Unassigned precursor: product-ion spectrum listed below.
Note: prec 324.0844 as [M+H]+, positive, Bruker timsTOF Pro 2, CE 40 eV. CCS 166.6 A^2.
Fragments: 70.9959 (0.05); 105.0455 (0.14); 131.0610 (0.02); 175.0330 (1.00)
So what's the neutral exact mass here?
323.0762
Fragment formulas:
175.0330 C9H7N2S+; 70.9959 C3H3S+
Deduce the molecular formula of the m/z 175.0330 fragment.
C9H7N2S+
Going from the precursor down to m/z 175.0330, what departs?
C5H11NO2S
What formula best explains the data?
C14H17N3O2S2
What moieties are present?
secondary amine; pyridine; thiazole
Name:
2-[({[2-(pyridin-2-yl)-1,3-thiazol-4-yl]methyl}amino)methyl]-1lambda6-thiolane-1,1-dione
Annotation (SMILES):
O=S1(=O)CCCC1CNCc1csc(-c2ccccn2)n1
